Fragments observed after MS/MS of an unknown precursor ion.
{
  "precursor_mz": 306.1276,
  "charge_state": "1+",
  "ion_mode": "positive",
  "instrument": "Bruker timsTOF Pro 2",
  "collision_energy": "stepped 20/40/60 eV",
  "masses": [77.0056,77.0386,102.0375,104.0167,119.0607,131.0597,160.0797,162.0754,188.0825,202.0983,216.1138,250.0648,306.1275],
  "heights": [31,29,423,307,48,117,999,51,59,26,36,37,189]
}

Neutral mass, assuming [M+H]+: 306.1276 - 1.0073 = 305.1203 Da.
Entry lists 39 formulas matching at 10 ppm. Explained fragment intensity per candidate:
C7H21ClFN7OS +0.8 ppm, 89%
C15H19N3O2S +1.7 ppm, 92%
C8H16FN9OS +6.8 ppm, 95%
Rather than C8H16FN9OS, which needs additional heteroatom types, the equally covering C15H19N3O2S is selected (+1.7 ppm, RDBE 8).
Peak-by-peak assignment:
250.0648 C11H12N3O2S+, loss of C4H8
188.0825 C10H10N3O+, loss of C5H10OS
160.0797 C7H14NOS+, loss of C8H6N2O
131.0597 C8H7N2+, loss of C7H13NO2S
119.0607 C7H7N2+, loss of C8H13NO2S
104.0167 C3H6NOS+, loss of C12H14N2O
102.0375 C4H8NS+, loss of C11H12N2O2
Structure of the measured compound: 3,3-dimethyl-4-[(3-phenyl-1,2,4-oxadiazol-5-yl)methyl]-1lambda4-thiomorpholin-1-one, C15H19N3O2S, c1(-c2noc(CN3CCS(=O)CC3(C)C)n2)ccccc1.
